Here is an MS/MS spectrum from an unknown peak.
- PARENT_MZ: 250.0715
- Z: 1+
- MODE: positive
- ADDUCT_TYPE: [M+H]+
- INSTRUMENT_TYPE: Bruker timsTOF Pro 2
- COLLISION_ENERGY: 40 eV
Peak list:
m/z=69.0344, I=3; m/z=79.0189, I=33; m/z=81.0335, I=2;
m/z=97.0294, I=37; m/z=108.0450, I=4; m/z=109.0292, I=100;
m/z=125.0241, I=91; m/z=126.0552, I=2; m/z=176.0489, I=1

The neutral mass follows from [M+H]+ as 250.0715 - 1.0073 = 249.0642 Da.
There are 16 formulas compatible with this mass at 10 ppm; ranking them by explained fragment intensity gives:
C12H11NO5 +2.0 ppm, 100%
C9H12FNO6 -2.6 ppm, 100%
C7H12ClN5O3 +5.4 ppm, 100%
Tie-break: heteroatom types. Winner C12H11NO5 (+2.0 ppm, RDBE 8); runner-up C9H12FNO6 needs more element kinds.
Formulas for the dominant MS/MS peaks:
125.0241 C6H5O3+, loss of C6H7NO2
109.0292 C6H5O2+, loss of C6H7NO3
108.0450 C6H6NO+, loss of C6H6O4
97.0294 C5H5O2+, loss of C7H7NO3
79.0189 C5H3O+, loss of C7H9NO4
Observed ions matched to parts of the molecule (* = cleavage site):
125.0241 *Cc1ccc(C(=O)O)o1
109.0292 *C(=O)c1ccoc1C
79.0189 *c1ccoc1C
Best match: Cc1occc1C(=O)NCc1ccc(C(=O)O)o1 [C12H11NO5]
